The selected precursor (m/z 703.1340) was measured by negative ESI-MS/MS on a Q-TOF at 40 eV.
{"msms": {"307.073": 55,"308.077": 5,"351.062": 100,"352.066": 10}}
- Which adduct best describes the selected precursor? [2M-H]-
- What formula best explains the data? C13H15F3N2O4S
